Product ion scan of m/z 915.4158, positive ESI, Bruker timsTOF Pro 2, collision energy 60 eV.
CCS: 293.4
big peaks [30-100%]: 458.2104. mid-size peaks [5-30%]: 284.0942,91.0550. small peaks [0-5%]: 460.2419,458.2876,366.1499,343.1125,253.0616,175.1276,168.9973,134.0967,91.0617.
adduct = [2M+H]+
formula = C24H31N3O4S
diagnostic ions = 91.0550 = benzyl/tropylium
smiles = CC1CN(C(=O)c2cccc(S(=O)(=O)N3CCN(Cc4ccccc4)CC3)c2)CC(C)O1
